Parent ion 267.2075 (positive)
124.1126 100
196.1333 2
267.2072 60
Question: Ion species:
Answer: [M+H]+
Question: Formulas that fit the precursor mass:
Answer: C12H27FN2O3 (-1.3 ppm), C15H26N2O2 (+3.0 ppm), C10H27ClN6 (+6.2 ppm); 5 CHNOPSFCl formulas within 10 ppm
Question: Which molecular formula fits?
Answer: C15H26N2O2
Question: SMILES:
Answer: O=C(NCC1CCCC1O)C(C1CC1)N1CCCC1
Question: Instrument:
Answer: Bruker timsTOF Pro 2
Question: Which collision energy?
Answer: 20 eV
